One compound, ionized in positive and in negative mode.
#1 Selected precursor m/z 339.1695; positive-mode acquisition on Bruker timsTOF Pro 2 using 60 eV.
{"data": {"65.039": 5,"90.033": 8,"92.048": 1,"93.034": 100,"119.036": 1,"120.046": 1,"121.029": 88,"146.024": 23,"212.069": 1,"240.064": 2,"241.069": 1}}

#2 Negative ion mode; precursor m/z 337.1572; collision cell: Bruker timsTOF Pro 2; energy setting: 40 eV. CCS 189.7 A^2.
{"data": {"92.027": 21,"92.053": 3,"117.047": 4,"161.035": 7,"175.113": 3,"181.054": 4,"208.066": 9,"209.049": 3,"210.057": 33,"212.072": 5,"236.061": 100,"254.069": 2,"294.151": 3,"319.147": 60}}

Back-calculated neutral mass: 338.1622 from 339.1695 as [M+H]+, 338.1645 from 337.1572 as [M-H]-.
Formula	C20H22N2O3
Fragments	from the [M-H]- precursor, 319.147 C20H19N2O2-; 236.061 C14H8N2O2-; 210.057 C13H8NO2-; 208.066 C13H8N2O-; 92.027 C6H4O-
Smiles	NC(=O)c1ccccc1NC(=O)c1cccc(OC2CCCCC2)c1
